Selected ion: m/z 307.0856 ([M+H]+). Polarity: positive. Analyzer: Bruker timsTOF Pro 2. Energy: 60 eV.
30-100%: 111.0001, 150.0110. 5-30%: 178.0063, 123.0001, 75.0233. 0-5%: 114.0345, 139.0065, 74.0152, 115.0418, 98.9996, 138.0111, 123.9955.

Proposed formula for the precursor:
C15H16ClN2O3+
Composition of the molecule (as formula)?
C15H15ClN2O3
Functional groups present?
amide; alcohol; benzene ring; aryl chloride
Resolved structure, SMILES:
Cc1onc(-c2cccc(Cl)c2)c1C(=O)N1CC(C)(O)C1
